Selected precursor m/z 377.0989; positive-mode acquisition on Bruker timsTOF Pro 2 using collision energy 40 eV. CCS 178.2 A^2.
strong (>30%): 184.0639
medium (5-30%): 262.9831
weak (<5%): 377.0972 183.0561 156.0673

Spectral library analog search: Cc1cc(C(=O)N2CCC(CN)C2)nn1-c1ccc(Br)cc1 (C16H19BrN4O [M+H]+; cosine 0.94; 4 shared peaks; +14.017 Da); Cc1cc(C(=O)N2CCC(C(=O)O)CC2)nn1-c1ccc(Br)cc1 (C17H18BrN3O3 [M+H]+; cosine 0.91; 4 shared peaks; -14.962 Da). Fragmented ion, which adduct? [M+H]+. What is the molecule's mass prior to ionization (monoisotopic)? 376.0899. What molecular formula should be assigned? C17H21BrN4O. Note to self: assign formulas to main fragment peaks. 262.9831 C11H8BrN2O+, 184.0639 C11H8N2O+. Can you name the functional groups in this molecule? amide, secondary amine, benzene ring, pyrrolidine, pyrazole, aryl bromide. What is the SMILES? CNCC1CCN(C(=O)c2cc(C)n(-c3ccc(Br)cc3)n2)C1.
